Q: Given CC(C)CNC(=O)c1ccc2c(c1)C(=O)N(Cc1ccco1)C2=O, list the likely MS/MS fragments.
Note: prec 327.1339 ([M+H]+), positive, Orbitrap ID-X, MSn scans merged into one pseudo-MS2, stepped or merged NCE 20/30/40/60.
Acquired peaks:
53.039 106 C4H5+
57.070 127 C4H9+
65.039 123 C5H5+
81.033 475 C5H5O+
103.018 111 C7H3O+
176.034 127 C9H6NO3+
203.045 576 C10H7N2O3+
254.045 115 C14H8NO4+
271.071 626 C14H11N2O4+
327.134 999 C18H19N2O4+
